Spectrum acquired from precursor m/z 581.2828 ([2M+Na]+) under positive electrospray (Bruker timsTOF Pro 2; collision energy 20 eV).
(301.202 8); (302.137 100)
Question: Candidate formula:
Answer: C15H21NO4
Question: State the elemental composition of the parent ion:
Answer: C30H42N2NaO8+
Question: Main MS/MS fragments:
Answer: 302.137 C15H21NNaO4+
Question: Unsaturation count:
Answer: 6
